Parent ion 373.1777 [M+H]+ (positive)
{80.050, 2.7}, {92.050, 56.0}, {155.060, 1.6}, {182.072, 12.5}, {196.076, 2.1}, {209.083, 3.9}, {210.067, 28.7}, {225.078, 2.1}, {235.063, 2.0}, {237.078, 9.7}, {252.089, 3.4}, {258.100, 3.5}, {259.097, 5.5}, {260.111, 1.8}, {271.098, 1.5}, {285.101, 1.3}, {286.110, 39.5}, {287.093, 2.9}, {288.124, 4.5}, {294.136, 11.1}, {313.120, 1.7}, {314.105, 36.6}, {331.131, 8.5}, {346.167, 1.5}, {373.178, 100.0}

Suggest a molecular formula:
C21H20N6O
Precursor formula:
C21H21N6O+
What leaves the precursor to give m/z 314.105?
C3H9N
Double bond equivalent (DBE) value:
15
Structure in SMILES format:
CCCNC(=O)c1cc(-c2cccnc2)nc2c1cnn2Cc1cccnc1
MS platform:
Bruker timsTOF Pro 2
Collision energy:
40 eV
Collision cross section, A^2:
198.1
